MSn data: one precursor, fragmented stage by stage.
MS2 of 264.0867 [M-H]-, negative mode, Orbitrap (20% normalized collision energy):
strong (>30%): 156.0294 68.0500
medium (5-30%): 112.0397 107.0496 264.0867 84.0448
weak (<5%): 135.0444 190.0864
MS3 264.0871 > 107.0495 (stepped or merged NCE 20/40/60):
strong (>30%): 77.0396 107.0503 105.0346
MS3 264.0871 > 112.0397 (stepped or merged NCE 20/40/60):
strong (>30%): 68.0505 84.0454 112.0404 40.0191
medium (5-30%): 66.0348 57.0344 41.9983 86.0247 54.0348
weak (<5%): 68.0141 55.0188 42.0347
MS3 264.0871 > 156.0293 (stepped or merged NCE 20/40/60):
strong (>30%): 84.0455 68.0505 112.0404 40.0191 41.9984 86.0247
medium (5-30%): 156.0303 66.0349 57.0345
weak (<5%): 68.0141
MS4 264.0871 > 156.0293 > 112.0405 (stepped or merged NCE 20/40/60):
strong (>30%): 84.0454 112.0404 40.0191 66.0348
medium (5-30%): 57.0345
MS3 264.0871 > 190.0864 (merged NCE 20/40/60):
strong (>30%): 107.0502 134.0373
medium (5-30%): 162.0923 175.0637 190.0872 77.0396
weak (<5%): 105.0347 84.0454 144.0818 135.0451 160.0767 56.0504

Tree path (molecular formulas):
C13H14NO5- -(C6H7NO4)-> C7H7O-
C13H14NO5- -(C8H8O3)-> C5H6NO2-
C13H14NO5- -(C7H8O)-> C6H6NO4- -(CO2)-> C5H6NO2-
C13H14NO5- -(C2H2O3)-> C11H12NO2-
What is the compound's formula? C13H15NO5
Propose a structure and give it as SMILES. c1(COC(=O)N2CCOCC2C(=O)O)ccccc1
